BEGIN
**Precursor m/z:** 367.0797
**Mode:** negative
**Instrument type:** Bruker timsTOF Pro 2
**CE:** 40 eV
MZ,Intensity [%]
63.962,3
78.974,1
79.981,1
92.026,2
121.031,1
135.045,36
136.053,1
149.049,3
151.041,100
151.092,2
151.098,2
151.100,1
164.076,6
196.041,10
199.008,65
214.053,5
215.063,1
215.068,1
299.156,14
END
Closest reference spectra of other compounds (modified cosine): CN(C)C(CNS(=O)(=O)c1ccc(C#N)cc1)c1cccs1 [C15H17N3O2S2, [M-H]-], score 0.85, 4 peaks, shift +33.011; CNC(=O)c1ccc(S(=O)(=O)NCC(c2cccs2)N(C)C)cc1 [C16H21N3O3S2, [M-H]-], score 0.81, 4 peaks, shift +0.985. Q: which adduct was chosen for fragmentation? [M-H]-. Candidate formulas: C11H23F2O7PS (-0.1 ppm), C16H20N2O4S2 (+1.4 ppm), C9H17F5N6S2 (-1.8 ppm), C11H15ClF6N4O (+8.5 ppm), C13H16N6O5S (-9.0 ppm); 153 CHNOPSFCl formulas within 10 ppm. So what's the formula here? C16H20N2O4S2. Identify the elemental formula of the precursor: C16H19N2O4S2-. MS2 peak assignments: 214.053 C9H12NO3S-; 199.008 C8H7O4S-; 135.045 C8H7O2-. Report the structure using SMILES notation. COC(=O)c1ccc(S(=O)(=O)NCC(c2cccs2)N(C)C)cc1.
